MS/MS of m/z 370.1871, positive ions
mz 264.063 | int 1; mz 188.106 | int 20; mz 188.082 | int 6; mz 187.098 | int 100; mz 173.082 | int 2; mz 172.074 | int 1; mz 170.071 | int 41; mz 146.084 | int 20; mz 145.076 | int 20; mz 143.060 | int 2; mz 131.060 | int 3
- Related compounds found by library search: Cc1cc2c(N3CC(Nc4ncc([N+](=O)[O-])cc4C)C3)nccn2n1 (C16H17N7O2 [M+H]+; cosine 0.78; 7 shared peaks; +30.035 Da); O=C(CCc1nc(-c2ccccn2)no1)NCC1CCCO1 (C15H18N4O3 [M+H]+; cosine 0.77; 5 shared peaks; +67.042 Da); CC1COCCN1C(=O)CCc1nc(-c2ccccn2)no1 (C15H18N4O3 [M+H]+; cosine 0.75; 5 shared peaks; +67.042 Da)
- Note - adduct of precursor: [M+H]+
- Top-ranked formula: C19H23N5O3
- Compound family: Benzodiazines
- Structural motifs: methoxy; aniline nitrogen; benzene ring; pyrimidine
- Please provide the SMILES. COc1cc(NCc2ccc3nc(N)nc(N)c3c2C)cc(OC)c1OC
- Name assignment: trimetrexate
- Which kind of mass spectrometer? Orbitrap ID-X
- Which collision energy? NCE 60
